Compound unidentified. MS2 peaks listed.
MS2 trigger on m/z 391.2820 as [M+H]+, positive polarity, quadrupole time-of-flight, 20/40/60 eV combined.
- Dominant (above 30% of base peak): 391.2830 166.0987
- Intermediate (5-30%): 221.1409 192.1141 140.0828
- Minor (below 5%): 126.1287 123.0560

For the [M+H]+ case the neutral comes to 391.2820 - 1.0073 = 390.2747 Da.
Filtering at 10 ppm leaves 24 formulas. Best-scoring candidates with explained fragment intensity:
C20H34N6O2 +1.0 ppm, 100%
C17H35FN6O3 -1.9 ppm, 100%
C18H39N4O3P -3.2 ppm, 98%
C15H35ClN10 +3.2 ppm, 94%
Tied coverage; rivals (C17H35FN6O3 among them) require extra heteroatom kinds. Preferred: C20H34N6O2, +1.0 ppm, RDBE 7.
Reading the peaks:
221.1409 C11H17N4O+, loss of C9H18N2O
192.1141 C10H14N3O+, loss of C10H21N3O
166.0987 C8H12N3O+, loss of C12H23N3O
140.0828 C6H10N3O+, loss of C14H25N3O
126.1287 C8H16N+, loss of C12H19N5O2
Cleaved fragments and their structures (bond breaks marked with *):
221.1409 *CN1CCN(c2nc(C)cc(OC)n2)CC1
192.1141 *CCN(CC*)c1nc(C)cc(OC)n1
140.0828 *NC(=O)CN1CCN(*)CC1
126.1287 *C1CCN(C(C)C)CC1
Answer: C20H34N6O2, COc1cc(C)nc(N2CCN(CC(=O)NC3CCN(C(C)C)CC3)CC2)n1
